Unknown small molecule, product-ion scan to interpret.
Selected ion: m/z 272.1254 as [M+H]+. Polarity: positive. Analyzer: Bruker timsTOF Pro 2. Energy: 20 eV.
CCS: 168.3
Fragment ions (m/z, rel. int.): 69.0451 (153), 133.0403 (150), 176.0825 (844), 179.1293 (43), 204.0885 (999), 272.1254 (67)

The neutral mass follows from [M+H]+ as 272.1254 - 1.0073 = 271.1181 Da.
Candidates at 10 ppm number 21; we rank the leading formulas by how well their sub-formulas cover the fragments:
C7H13F4N7 +4.7 ppm, 100%
C12H13N7O -0.1 ppm, 98%
C9H19F2N3O2S +5.6 ppm, 98%
C11H17N3O5 +4.8 ppm, 55%
No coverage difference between C12H13N7O and C7H13F4N7 was observed; formula = C12H13N7O (-0.1 ppm, RDBE 10).
Fragment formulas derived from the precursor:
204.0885 C9H10N5O+, loss of C3H4N2
69.0451 C3H5N2+, loss of C9H9N5O
Formula C12H13N7O - structure Cn1nnc2cc(C(=O)NCCn3ccnc3)cnc21.
